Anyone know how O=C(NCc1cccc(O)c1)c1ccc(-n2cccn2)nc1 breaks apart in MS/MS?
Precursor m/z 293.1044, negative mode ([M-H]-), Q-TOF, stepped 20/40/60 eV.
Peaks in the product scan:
strong (>30%): 148.041 [C8H6NO2-] 293.105 [C16H13N4O2-]
medium (5-30%): 67.030 [C3H3N2-] 120.045 [C7H6NO-] 144.057 [C8H6N3-] 187.063 [C9H7N4O-]
weak (<5%): 93.034 [C6H5O-]
CCS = 181.1
